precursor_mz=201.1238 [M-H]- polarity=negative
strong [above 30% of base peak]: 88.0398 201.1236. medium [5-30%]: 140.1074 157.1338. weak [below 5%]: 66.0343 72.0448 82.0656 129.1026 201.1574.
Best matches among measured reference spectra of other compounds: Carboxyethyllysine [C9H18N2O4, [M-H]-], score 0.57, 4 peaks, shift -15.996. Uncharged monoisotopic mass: 202.1317. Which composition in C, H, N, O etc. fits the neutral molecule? C9H18N2O3. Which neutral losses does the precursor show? CO2 (carbon dioxide) to 157.1338. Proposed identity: L-Leucyl-L-alanine. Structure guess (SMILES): C(C(C)C)C(N)C(=O)NC(C)C(=O)O. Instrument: Orbitrap ID-X. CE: NCE 20/30/60 merged.
